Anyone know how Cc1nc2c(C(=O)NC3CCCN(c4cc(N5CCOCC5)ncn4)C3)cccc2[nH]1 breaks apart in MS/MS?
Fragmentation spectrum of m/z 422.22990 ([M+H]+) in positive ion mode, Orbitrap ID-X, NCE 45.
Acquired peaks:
Big peaks [30-100%] | 247.15545,177.06590
Mid-size peaks [5-30%] | 159.05517,193.10847,264.18195,219.12404
Small peaks [0-5%] | 265.16611,422.23079,210.10405
